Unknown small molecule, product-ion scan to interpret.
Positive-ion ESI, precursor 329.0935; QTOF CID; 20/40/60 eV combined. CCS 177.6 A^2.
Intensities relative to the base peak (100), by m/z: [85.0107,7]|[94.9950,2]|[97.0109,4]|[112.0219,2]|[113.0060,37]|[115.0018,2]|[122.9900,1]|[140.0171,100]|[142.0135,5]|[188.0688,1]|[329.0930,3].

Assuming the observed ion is [M+H]+, M is 329.0935 - 1.0073 = 328.0862 Da.
10 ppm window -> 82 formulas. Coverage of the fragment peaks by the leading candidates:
C15H15F3N2OS +1.5 ppm, 100%
C14H14F2N2O5 -2.6 ppm, 100%
C12H13F5N2O3 +4.8 ppm, 100%
Explained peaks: C15H15F3N2OS ties C14H14F2N2O5. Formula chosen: C15H15F3N2OS (+1.5 ppm, RDBE 8).
Which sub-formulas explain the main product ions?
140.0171 C6H6NOS+, loss of C9H10F3N
113.0060 C5H5OS+, loss of C10H11F3N2
97.0109 C5H5S+, loss of C10H11F3N2O
85.0107 C4H5S+, loss of C11H11F3N2O
With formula C15H15F3N2OS, the structure that explains the spectrum is CN(Cc1ccc(C(F)(F)F)cc1)Cc1cc(C(N)=O)cs1.
